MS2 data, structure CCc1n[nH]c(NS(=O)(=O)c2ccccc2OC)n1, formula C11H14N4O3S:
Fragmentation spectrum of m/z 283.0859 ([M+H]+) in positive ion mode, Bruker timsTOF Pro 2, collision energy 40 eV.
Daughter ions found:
77.0394;1.00 C6H5+
79.0549;0.18 C6H7+
95.0499;0.08 C6H7O+
123.0446;0.06
171.0116;0.03 C7H7O3S+
111.0672;0.02 C4H7N4+
CCS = 159.4
